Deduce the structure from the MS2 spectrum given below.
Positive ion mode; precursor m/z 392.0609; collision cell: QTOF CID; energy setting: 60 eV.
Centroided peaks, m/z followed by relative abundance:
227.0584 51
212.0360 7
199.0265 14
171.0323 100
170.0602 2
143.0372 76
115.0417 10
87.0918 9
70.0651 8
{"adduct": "[M+H]+", "formula": "C17H18BrN3O3", "smiles": "NC1CCN(C(=O)c2c[nH]cc2-c2cc(Br)c3c(c2)OCCO3)C1"}
